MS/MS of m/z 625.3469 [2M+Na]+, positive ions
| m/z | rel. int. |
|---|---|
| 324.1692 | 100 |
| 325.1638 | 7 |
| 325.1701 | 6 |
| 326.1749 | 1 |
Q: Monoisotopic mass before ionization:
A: 301.1790
Q: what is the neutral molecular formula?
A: C17H23N3O2
Q: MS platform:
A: Bruker timsTOF Pro 2
Q: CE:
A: 20/40/60 eV combined
Q: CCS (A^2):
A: 246.8
